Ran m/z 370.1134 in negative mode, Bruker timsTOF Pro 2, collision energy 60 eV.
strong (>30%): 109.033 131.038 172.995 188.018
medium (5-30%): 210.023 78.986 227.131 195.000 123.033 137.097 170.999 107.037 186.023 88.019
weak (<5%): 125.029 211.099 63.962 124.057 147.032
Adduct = [M-H]-
Formula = C17H22FNO5S
Smiles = CS(=O)(=O)c1ccc(F)c(NC(=O)CC2(CC(=O)O)CCCCC2)c1
